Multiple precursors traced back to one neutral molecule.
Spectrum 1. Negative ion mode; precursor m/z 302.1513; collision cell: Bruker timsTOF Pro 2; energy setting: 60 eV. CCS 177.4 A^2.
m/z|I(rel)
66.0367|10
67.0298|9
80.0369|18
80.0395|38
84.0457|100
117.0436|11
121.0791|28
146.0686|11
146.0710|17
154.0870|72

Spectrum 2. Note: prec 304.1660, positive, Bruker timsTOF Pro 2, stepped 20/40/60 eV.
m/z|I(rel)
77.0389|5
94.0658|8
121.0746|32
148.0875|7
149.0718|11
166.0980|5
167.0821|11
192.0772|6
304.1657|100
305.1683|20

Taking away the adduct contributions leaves 303.1586 from 302.1513 as [M-H]-, 303.1587 from 304.1660 as [M+H]+.
{"formula": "C16H21N3O3", "fragments": "from the [M-H]- precursor, 154.0870 C8H12NO2-, 121.0791 C7H9N2-, 84.0457 C4H6NO-, 80.0395 C4H4N2-, 66.0367 C4H4N-", "smiles": "O=C(NC1C2CCC(C2)C1C(=O)O)C1CCn2cncc2C1", "name": "rac-(1R,2S,3R,4S)-3-{5H,6H,7H,8H-imidazo[1,5-a]pyridine-7-amido}bicyclo[2.2.1]heptane-2-carboxylic acid"}
